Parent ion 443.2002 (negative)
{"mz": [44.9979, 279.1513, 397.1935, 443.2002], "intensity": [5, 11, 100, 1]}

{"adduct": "[M+HCOO]-", "candidate_formulas": "C18H33F2O5P (-3.4 ppm), C23H27FN2O3 (+3.6 ppm), C17H36Cl2N4S (-4.5 ppm); 40 CHNOPSFCl formulas within 5 ppm", "formula": "C23H27FN2O3", "fragments": "397.1935 C23H26FN2O3-, 279.1513 C15H20FN2O2-", "smiles": "CC(O)(CNC(=O)C1CCCN(C(=O)Cc2ccccc2)C1)c1ccc(F)cc1", "instrument": "Orbitrap ID-X", "collision_energy": "15% (normalized)"}
